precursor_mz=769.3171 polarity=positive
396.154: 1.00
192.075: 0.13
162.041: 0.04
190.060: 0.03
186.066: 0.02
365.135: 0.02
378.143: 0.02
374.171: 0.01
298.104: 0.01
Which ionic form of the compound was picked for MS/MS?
[2M+Na]+
What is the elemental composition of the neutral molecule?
C19H23N3O5
Putative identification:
2-[2-methoxy-4-(prop-1-en-1-yl)phenoxy]-N-methyl-N-{[(5-methyl-1,2-oxazol-3-yl)carbamoyl]methyl}acetamide
SMILES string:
CC=Cc1ccc(OCC(=O)N(C)CC(=O)Nc2cc(C)on2)c(OC)c1
Which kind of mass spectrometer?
Bruker timsTOF Pro 2
Collision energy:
stepped 20/40/60 eV
Collision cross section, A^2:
272.5
